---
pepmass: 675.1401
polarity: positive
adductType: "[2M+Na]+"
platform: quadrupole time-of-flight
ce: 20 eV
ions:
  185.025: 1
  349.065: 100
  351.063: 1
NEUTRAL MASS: 326.0759
FORMULA: C14H18N2O3S2
SMILES: CCCS(=O)(=O)C(C)C(=O)N(C)c1nc2ccccc2s1
